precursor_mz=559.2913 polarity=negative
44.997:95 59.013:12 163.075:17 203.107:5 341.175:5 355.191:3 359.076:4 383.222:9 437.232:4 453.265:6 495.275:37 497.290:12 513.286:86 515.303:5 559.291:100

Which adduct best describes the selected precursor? [M+HCOO]-
Monoisotopic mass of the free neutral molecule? 514.2931
State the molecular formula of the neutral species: C30H42O7
Assign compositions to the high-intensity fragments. 513.286 C30H41O7-, 497.290 C30H41O6-, 495.275 C30H39O6-
Superclass/class: Lipids and lipid-like molecules > Steroids and steroid derivatives
Structure, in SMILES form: C1(O)CC2(C)C3CC=C4C(C=C(O)C(=O)C4(C)C)C3(C)C(=O)CC2(C)C1C(C)(O)C(=O)C=CC(C)(C)O
Name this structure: Cucurbitacin I
Most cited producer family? Cucurbitaceae
Instrument: Orbitrap ID-X
Which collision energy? NCE 20%
